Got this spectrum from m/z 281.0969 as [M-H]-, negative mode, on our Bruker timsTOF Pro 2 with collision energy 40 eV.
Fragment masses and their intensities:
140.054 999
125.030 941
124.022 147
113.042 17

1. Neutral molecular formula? C13H18N2O3S
2. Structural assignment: CC(C)(C)c1csc(CNC(=O)C2CC2C(=O)O)n1
